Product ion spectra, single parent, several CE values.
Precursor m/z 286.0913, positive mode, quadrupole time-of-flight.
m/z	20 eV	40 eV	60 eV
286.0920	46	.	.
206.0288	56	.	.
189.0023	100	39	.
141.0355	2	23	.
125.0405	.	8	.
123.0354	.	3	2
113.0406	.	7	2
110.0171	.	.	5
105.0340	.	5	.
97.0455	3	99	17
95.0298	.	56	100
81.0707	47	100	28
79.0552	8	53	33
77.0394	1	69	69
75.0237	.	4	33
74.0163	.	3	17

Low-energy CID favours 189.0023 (C7H6FO3S+), whereas high-energy CID favours 95.0298 (C6H4F+).
adduct: [M+H]+
fragments: 206.0288 C7H9FNO3S+, 189.0023 C7H6FO3S+, 97.0455 C6H6F+, 95.0298 C6H4F+, 81.0707 C6H9+
formula: C13H16FNO3S
smiles: COc1c(F)cccc1S(=O)(=O)N1C2CCC1CC2
